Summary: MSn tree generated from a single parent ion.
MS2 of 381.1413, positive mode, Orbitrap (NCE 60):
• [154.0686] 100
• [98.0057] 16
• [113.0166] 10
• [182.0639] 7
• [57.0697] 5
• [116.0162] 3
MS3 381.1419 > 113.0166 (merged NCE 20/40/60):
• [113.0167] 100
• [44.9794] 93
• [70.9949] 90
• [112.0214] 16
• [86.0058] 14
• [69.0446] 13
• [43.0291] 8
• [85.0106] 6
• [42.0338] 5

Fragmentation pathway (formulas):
C17H25N4O2S2+ -(C13H20N2O2S)-> C4H5N2S+
Ion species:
[M+H]+
Molecular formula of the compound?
C17H24N4O2S2
What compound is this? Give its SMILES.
CC(C)(C)c1nc(CC(=O)Nc2nc(CN3CCOCC3)cs2)cs1
